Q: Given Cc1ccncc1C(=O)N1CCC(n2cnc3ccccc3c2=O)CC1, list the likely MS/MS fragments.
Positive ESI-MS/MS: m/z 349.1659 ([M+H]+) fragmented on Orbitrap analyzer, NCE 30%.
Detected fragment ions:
mass/charge  Rel. Int.  annotation
120.044  100  C7H6NO+
147.055  34  C8H7N2O+
203.118  71  C12H15N2O+
266.093  4
349.167  5  C20H21N4O2+
